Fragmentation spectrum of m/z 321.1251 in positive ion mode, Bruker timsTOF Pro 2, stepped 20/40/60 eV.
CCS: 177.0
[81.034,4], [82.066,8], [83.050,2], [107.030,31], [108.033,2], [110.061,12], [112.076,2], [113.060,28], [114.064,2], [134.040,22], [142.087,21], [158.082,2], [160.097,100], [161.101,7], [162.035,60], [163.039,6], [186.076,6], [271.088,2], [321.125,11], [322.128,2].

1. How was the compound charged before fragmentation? [M+H]+
2. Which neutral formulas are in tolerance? C16H17FN2O4 (+1.8 ppm), C14H19F3N2OS (+2.5 ppm), C14H25ClN2S2 (+9.5 ppm); 57 CHNOPSFCl formulas within 10 ppm
3. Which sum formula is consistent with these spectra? C16H17FN2O4
4. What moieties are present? ester, amide, alcohol, methoxy, benzene ring, indole, piperidine
5. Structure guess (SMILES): COC(=O)C1(O)CCN(C(=O)c2cc3cc(F)ccc3[nH]2)CC1
